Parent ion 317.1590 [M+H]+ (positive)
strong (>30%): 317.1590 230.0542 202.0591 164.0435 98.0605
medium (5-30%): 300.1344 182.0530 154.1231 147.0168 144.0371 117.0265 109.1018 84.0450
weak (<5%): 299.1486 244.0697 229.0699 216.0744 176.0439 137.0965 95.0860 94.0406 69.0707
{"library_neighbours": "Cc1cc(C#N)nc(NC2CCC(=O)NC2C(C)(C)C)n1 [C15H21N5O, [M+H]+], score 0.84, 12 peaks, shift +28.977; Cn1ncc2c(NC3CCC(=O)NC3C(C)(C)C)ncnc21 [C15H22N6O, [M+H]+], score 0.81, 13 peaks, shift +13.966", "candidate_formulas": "C14H19F3N4O (+2.0 ppm), C11H26ClFN4OS (+5.5 ppm), C16H22F2O4 (+9.8 ppm); 38 CHNOPSFCl formulas within 10 ppm", "formula": "C14H19F3N4O", "fragments": "230.0542 C9H7F3N3O+, 202.0591 C8H7F3N3+, 164.0435 C5H5F3N3+, 98.0605 C5H8NO+, 84.0450 C4H6NO+", "groups": "lactam; pyrimidine; trifluoromethyl", "smiles": "CC(C)(C)C1NC(=O)CCC1Nc1nccc(C(F)(F)F)n1", "instrument": "Bruker timsTOF Pro 2", "collision_energy": "20/40/60 eV combined", "ccs": "167.2"}
